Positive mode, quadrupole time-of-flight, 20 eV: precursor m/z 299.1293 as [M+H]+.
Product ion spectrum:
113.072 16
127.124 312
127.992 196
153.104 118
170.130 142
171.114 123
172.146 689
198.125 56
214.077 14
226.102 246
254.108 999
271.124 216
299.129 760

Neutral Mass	298.1212
Precursor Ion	C11H19N6O2S+
Fragments	254.108 C10H16N5OS+, 172.146 C8H18N3O+, 127.124 C7H15N2+
Neutral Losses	CH3NO (formamide (or NH3 + CO)) to 254.108
Formula	C11H18N6O2S
Rdbe	6
Groups	amide; tertiary amine; urea; piperazine
Smiles	CC(C)(C(N)=O)N1CCN(C(=O)Nc2cnns2)CC1
Name	4-(1-carbamoyl-1-methylethyl)-N-(1,2,3-thiadiazol-5-yl)piperazine-1-carboxamide
